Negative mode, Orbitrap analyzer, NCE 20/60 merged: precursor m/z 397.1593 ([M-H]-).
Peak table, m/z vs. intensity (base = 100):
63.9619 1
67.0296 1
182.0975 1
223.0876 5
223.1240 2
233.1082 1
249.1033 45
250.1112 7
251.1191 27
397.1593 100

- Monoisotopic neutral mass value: 398.1664
- Precursor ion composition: C22H25N2O3S-
- Write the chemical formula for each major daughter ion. 251.1191 C16H15N2O-, 250.1112 C16H14N2O-, 249.1033 C16H13N2O-
- The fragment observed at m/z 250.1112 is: C16H14N2O-
- Anyone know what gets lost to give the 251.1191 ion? C6H10O2S
- Formula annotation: C22H26N2O3S
- Degrees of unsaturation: 11
- Key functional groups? amide; aniline nitrogen; sulfonamide; benzene ring
- What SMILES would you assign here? O=C(c1ccccc1)N1CCCc2ccc(NS(=O)(=O)C3CCCCC3)cc21
